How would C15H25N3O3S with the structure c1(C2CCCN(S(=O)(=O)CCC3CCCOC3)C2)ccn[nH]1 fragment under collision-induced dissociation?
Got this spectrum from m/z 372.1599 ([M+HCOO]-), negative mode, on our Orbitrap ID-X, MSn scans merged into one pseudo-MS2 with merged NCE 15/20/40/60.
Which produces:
+++ [30-100%]: 44.9977; 150.1035; 326.1541. ++ [5-30%]: 63.9623; 81.0458. + [0-5%]: 64.9701; 148.0881; 175.0433.
